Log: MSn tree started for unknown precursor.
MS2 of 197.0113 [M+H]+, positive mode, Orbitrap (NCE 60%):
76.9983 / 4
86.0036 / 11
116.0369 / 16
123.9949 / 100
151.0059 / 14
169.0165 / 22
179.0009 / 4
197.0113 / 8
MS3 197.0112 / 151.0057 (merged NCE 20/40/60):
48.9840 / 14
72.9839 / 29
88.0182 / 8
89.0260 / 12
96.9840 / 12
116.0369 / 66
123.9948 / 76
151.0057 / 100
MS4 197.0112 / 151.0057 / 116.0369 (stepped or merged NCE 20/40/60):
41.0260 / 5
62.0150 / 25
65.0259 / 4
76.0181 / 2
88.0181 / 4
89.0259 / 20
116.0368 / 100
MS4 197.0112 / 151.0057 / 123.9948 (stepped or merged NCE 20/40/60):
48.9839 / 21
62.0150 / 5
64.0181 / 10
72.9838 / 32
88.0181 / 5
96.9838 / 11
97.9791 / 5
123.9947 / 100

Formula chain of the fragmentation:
C8H6ClN2O2+, minus CH2O2 gives C7H4ClN2+, minus Cl gives C7H4N2+
C8H6ClN2O2+, minus CH2O2 gives C7H4ClN2+, minus CHN gives C6H3ClN+
Identify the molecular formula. C8H5ClN2O2
Title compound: 6-Chloroimidazo[1,5-a]pyridine-1-carboxylic acid
Annotated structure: c1c(Cl)ccc2c(C(=O)O)ncn12
